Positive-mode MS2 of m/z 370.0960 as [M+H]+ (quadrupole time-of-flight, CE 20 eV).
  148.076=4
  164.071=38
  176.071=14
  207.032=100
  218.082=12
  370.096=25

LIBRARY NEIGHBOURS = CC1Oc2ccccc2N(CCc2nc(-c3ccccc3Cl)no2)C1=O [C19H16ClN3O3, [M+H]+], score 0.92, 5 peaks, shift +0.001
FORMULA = C19H16ClN3O3
FRAGMENTS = 207.032 C10H8ClN2O+, 176.071 C10H10NO2+, 164.071 C9H10NO2+, 148.076 C9H10NO+
SMILES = CC1Oc2ccccc2N(CCc2nc(-c3cccc(Cl)c3)no2)C1=O
NAME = 4-{2-[3-(3-chlorophenyl)-1,2,4-oxadiazol-5-yl]ethyl}-2-methyl-3,4-dihydro-2H-1,4-benzoxazin-3-one
